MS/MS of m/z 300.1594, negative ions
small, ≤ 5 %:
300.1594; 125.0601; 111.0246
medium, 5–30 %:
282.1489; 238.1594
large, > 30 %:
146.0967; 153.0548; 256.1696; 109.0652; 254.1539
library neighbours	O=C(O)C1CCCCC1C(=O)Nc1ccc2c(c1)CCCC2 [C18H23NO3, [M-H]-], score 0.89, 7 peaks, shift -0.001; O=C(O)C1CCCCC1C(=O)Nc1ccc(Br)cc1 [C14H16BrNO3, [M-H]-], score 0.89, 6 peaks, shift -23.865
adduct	[M-H]-
formula	C18H23NO3
fragments	282.1489 C18H20NO2-, 256.1696 C17H22NO-, 254.1539 C17H20NO-, 238.1594 C17H20N-, 153.0548 C8H9O3-, 146.0967 C10H12N-, 125.0601 C7H9O2-, 109.0652 C7H9O-
neutral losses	H2O (water) to 282.1489, CO2 (carbon dioxide) to 256.1696, CH2O2 (formic acid (or H2O + CO)) to 254.1539
smiles	C1CCc2cccc(NC(=O)C3CCCCC3C(=O)O)c2C1
instrument	Orbitrap ID-X
collision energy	NCE 45
